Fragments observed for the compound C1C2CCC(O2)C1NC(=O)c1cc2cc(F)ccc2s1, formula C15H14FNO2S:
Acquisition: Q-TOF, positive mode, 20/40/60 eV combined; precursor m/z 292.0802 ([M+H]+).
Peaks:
HIGH (over 30%): 292.0807 [C15H15FNO2S+], 79.0543 [C6H7+], 77.0386 [C6H5+]
MID (5 to 30%): 178.9968 [C9H4FOS+], 97.0649 [C6H9O+], 153.0175 [C8H6FS+], 67.0546 [C5H7+]
LOW (up to 5%): 107.0293, 109.0450 [C7H6F+], 151.0019 [C8H4FS+], 196.0232 [C9H7FNOS+]
Collision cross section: 165.9
